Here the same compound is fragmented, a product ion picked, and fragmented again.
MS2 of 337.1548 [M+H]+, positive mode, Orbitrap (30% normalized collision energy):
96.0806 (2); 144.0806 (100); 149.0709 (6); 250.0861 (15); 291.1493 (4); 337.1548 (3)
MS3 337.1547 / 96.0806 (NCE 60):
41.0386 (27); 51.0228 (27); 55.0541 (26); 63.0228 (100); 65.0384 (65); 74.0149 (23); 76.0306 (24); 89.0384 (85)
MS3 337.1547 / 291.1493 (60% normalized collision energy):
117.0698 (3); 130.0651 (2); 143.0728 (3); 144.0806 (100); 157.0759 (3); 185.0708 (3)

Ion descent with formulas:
C20H21N2O3+, minus CH2O2 gives C19H19N2O+
Formula: C20H20N2O3
Smiles: c1c(C)n(CC(=O)NC(Cc2ccccc2)C(=O)O)c2ccccc12
Name: EiM08-12773
